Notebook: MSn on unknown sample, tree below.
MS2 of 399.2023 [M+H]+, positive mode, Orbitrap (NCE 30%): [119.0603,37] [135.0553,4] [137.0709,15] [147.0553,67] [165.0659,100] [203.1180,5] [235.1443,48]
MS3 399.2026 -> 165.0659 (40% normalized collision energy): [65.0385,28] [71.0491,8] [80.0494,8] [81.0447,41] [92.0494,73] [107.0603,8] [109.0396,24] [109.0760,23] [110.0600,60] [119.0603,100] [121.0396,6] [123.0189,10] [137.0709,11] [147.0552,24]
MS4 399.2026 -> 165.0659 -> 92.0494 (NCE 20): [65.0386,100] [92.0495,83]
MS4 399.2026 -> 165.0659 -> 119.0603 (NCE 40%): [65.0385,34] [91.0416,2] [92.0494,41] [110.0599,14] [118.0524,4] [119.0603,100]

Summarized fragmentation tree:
C21H27N4O4+ -(C13H18N2O2)-> C8H9N2O2+ -(C2H3NO2)-> C6H6N+
C21H27N4O4+ -(C13H18N2O2)-> C8H9N2O2+ -(CH2O2)-> C7H7N2+
Q: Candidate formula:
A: C21H26N4O4
Q: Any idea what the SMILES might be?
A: COC(=O)c1ccc(N2CCN(C(=O)c3cn[nH]c3C3CCCO3)C(C)C2)cc1
